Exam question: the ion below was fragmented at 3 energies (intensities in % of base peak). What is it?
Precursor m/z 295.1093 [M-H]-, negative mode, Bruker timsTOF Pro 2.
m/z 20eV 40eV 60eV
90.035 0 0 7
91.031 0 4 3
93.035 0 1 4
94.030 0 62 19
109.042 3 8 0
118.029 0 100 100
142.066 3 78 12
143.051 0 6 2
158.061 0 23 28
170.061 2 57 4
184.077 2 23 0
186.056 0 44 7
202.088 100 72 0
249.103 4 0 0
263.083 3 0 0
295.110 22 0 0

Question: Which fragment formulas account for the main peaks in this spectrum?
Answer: 202.088 C12H12NO2-; 186.056 C11H8NO2-; 184.077 C12H10NO-; 170.061 C11H8NO-; 158.061 C10H8NO-; 142.066 C10H8N-; 94.030 C5H4NO-
Question: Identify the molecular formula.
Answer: C17H16N2O3
Question: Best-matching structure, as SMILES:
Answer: COc1ccccc1C(NC(=O)c1ccc[nH]1)c1ccco1
Question: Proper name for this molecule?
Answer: N-[(furan-2-yl)(2-methoxyphenyl)methyl]-1H-pyrrole-2-carboxamide
